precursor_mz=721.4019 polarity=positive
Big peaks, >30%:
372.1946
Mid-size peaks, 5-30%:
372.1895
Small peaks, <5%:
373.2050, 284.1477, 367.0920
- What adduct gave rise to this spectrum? [2M+Na]+
- Anyone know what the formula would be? C20H28FNO3
- Best-matching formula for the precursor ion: C40H56F2N2NaO6+
- Annotate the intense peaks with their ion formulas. 372.1946 C20H28FNNaO3+
- Which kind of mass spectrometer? Bruker timsTOF Pro 2
- Which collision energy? 40 eV
- Collision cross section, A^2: 264.4
